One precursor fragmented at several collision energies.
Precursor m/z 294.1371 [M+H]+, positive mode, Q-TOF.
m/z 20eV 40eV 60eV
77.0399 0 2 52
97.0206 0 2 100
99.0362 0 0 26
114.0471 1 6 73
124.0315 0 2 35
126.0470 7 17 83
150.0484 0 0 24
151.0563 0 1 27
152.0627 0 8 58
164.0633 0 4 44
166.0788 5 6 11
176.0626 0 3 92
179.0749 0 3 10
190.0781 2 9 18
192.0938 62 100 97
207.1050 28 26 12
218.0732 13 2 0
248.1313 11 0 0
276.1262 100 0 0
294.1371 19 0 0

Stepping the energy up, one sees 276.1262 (C13H15FN5O+) lose its lead to 97.0206 (C4H2FN2+).
Q: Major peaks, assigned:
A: 276.1262 C13H15FN5O+, 248.1313 C12H15FN5+, 192.0938 C10H11FN3+, 190.0781 C10H9FN3+, 176.0626 C9H7FN3+, 166.0788 C8H9FN3+, 164.0633 C8H7FN3+, 152.0627 C7H7FN3+
Q: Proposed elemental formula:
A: C13H16FN5O2
Q: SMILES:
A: Cc1noc(CC2(O)CCCN(c3ncc(F)cn3)C2)n1
Q: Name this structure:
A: 1-(5-fluoropyrimidin-2-yl)-3-[(3-methyl-1,2,4-oxadiazol-5-yl)methyl]piperidin-3-ol
